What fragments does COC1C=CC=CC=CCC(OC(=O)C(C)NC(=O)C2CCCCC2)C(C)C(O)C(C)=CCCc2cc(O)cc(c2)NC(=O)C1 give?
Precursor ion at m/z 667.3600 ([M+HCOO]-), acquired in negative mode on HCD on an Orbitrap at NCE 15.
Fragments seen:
198.113, 100; 440.245, 15; 621.357, 14
